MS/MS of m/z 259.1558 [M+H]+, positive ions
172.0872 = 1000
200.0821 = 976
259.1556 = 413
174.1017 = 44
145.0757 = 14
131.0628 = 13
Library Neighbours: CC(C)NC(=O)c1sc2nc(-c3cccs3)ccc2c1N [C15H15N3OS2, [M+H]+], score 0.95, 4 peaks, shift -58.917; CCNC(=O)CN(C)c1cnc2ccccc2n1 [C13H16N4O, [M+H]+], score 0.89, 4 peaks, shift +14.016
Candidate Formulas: C14H18N4O (+1.8 ppm), C14H26S2 (+3.6 ppm), C12H23N2O2P (-4.6 ppm), C13H23ClN2O (-5.3 ppm); 10 CHNOPSFCl formulas within 10 ppm
Formula: C14H18N4O
Precursor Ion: C14H19N4O+
Smiles: c12ccccc1nc(N(C)CC(=O)NC(C)C)cn2
Name: 2-[methyl(quinoxalin-2-yl)amino]-N-(propan-2-yl)acetamide
Instrument: Bruker timsTOF Pro 2
Collision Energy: 20 eV
Ccs: 162.6
